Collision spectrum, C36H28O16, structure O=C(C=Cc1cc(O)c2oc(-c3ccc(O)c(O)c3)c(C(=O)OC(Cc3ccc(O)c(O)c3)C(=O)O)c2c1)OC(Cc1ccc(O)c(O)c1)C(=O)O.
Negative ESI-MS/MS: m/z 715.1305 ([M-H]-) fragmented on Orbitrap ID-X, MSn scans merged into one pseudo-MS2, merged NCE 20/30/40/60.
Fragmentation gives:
89.0396	4
107.0502	3
134.0373	21
135.0451	100
179.0347	9
183.0812	2
193.0654	6
196.0524	2
209.0602	3
211.0759	6
221.0601	7
222.0679	3
237.0548	6
238.0626	3
239.0704	8
249.0547	3
267.0650	23
311.0544	50
355.0436	3
535.0863	7
